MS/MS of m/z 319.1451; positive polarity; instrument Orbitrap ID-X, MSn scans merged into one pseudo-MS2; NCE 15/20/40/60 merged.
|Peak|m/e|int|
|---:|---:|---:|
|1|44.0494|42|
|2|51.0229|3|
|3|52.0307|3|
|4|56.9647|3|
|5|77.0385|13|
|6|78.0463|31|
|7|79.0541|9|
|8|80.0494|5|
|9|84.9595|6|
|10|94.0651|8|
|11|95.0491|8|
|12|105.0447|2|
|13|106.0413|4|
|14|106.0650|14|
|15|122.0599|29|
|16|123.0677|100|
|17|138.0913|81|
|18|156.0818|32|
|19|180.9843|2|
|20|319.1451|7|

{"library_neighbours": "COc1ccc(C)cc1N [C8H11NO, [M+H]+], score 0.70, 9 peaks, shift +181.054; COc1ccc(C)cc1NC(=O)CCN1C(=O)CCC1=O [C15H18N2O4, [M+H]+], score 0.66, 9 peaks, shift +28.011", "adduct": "[M+H]+", "formula": "C17H19FN2O3", "precursor_ion": "C17H20FN2O3+", "smiles": "COc1ccc(C)cc1NC(=O)NCCOc1ccc(F)cc1"}
